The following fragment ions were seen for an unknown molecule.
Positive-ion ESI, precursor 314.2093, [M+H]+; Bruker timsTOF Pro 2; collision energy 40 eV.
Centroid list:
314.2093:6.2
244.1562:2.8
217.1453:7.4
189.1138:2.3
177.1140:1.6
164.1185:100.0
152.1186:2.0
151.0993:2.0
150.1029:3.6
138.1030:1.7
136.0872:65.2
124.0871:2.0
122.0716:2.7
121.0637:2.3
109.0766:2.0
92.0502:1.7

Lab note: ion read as [M+H]+, so M = 314.2093 - 1.0073 = 313.2020 Da.
16 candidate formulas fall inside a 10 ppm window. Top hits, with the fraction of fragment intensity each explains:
C16H23N7 +1.7 ppm, 98%
C13H24FN7O -2.0 ppm, 93%
C15H27N3O4 +6.0 ppm, 92%
In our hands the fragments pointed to C16H23N7: +1.7 ppm, RDBE 9.
Diagnostic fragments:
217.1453 C12H17N4+, loss of C4H7N3
164.1185 C9H14N3+, loss of C7H10N4
150.1029 C8H12N3+, loss of C8H12N4
136.0872 C7H10N3+, loss of C9H14N4
Fragment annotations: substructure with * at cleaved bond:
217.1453 *C1CCCN(c2cc(NC3CC3)ncn2)C1
164.1185 *CCCC(C*)c1nncn1CC
136.0872 *c1cc(NC2CC2)ncn1
The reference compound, C1CC1Nc1cc(N2CCCC(c3nncn3CC)C2)ncn1, has the formula C16H23N7.
